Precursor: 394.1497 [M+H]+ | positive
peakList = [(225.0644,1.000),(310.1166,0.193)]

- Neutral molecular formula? C18H18F3N5O2
- Major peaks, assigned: 310.1166 C15H15F3N3O+; 225.0644 C11H8F3N2+
- Groups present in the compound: tertiary amine; benzene ring; morpholine; pyrazole; trifluoromethyl
- Give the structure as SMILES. Cc1noc(C2COCCN2Cc2cnn(-c3ccc(C(F)(F)F)cc3)c2)n1
- Which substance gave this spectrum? 3-(3-methyl-1,2,4-oxadiazol-5-yl)-4-({1-[4-(trifluoromethyl)phenyl]-1H-pyrazol-4-yl}methyl)morpholine
- Instrument: Bruker timsTOF Pro 2
- CE: 20 eV
- Collision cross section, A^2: 195.5
